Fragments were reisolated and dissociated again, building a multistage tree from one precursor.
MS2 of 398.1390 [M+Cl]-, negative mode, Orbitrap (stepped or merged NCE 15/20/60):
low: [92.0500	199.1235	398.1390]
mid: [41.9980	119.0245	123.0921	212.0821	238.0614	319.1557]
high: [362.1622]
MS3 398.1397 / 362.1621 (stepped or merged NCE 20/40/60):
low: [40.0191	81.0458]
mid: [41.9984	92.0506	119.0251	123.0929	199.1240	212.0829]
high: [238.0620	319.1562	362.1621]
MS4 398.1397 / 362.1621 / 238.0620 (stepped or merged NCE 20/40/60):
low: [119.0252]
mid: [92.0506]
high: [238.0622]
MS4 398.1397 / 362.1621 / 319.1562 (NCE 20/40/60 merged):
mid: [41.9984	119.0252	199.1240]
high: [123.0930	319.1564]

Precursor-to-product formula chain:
C20H21ClN5O2-, minus ClH gives C20H20N5O2-, minus C7H12N2 gives C13H8N3O2-
C20H21ClN5O2-, minus ClH gives C20H20N5O2-, minus CHNO gives C19H19N4O-
1. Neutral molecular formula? C20H21N5O2
2. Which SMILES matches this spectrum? [nH]1nc(C(=O)Nc2cccc(C(=O)Nc3ccncc3)c2)cc1C(C)(C)C
